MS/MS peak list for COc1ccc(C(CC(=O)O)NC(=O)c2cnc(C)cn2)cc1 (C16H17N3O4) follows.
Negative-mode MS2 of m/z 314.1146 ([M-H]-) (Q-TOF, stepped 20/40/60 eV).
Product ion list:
Product m/z	93.0461	133.0686	136.0510	314.1135
RelativeIntensity	0.060	0.069	1.000	0.755
CCS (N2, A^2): 247.1
